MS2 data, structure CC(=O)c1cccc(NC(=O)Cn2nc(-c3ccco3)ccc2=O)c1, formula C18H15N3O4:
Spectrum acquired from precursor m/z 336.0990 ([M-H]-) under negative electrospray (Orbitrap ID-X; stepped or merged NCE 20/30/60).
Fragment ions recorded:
strong (>30%): 175.0503 [C9H7N2O2-] 147.0319 [C8H5NO2-]
medium (5-30%): 148.0396 [C8H6NO2-]
weak (<5%): 336.0977 [C18H14N3O4-] 146.0241 [C8H4NO2-] 120.0449 [C7H6NO-] 119.0372 [C7H5NO-] 41.9981 [CNO-]
